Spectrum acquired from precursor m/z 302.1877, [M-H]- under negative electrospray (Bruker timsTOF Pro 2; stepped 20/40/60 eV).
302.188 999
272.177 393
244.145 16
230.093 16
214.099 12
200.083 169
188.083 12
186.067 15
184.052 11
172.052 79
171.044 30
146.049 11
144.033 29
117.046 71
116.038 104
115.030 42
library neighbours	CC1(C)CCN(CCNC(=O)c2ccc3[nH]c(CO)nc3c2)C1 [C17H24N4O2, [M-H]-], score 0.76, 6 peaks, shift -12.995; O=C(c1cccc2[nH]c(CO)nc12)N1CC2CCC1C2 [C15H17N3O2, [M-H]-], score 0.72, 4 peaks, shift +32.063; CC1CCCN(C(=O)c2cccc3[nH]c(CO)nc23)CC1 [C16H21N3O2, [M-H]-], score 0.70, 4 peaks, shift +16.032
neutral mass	303.1947
candidate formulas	C17H25N3O2 (+1.0 ppm), C10H25N9S (-1.3 ppm), C14H26FN3O3 (-2.8 ppm), C13H21N9 (+9.8 ppm); 10 CHNOPSFCl formulas within 10 ppm
formula	C17H25N3O2
precursor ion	C17H24N3O2-
fragments	272.177 C16H22N3O-; 200.083 C11H10N3O-; 116.038 C7H4N2-
groups	amide, alcohol, benzene ring, imidazole
name	N-ethyl-N-(2-ethylbutyl)-2-(hydroxymethyl)-1H-1,3-benzodiazole-5-carboxamide
smiles	CCC(CC)CN(CC)C(=O)c1ccc2[nH]c(CO)nc2c1
